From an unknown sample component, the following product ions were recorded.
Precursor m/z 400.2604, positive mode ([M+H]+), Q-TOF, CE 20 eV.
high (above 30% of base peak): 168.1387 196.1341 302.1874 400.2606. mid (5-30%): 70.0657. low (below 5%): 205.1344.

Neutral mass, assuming [M+H]+: 400.2604 - 1.0073 = 399.2531 Da.
45 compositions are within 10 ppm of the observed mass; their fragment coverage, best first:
C16H33N9OS +0.6 ppm, 100%
C21H38NO4P -1.8 ppm, 100%
C22H38ClNO3 -2.2 ppm, 100%
C23H33N3O3 +2.3 ppm, 100%
Equal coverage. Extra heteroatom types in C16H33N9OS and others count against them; C23H33N3O3 stands (+2.3 ppm, RDBE 9).
Working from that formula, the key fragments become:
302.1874 C17H24N3O2+, loss of C6H10O
196.1341 C11H18NO2+, loss of C12H16N2O
168.1387 C10H18NO+, loss of C13H16N2O2
70.0657 C4H8N+, loss of C19H26N2O3; pyrrolinium (proline/pyrrolidine immonium)
The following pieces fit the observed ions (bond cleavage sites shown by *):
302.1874 *N1CCCC1C(=O)NC1CCN(C(=O)c2ccccc2)CC1
196.1341 *C(=O)C1CCCN1C(=O)CC(C)(C)C
168.1387 *C1CCCN1C(=O)CC(C)(C)C
70.0657 *C1CCCN1*
ID: C1CCC(C(=O)NC2CCN(C(=O)c3ccccc3)CC2)N1C(=O)CC(C)(C)C  FORMULA: C23H33N3O3
Be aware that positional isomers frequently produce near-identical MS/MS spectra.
